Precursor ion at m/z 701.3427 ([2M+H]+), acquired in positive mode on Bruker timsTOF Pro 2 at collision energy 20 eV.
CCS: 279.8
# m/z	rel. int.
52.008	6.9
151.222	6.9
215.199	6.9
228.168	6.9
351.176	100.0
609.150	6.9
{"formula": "C18H26N2O3S", "groups": "sulfone; urea; benzene ring; pyrrolidine", "name": "N-(1,1-dioxo-1lambda6-thiolan-3-yl)-N,2-dimethyl-4-(4-methylphenyl)pyrrolidine-1-carboxamide", "smiles": "Cc1ccc(C2CC(C)N(C(=O)N(C)C3CCS(=O)(=O)C3)C2)cc1"}
